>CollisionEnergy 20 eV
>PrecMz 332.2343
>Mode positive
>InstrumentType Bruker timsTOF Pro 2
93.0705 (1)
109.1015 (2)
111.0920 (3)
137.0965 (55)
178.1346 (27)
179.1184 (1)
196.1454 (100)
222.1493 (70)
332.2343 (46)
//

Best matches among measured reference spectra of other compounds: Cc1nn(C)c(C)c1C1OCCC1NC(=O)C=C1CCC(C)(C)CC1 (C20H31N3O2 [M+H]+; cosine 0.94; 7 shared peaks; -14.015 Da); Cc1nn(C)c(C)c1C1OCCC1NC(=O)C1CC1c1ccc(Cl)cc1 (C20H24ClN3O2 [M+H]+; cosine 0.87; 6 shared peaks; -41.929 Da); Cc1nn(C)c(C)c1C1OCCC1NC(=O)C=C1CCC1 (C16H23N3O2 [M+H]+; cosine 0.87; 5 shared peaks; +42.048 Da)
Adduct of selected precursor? [M+H]+
Determine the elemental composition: C19H29N3O2
How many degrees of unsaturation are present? 7
Which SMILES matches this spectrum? O=C(C=C1CCC(C)CC1)NC1CCOC1c1c(C)nn(C)c1C
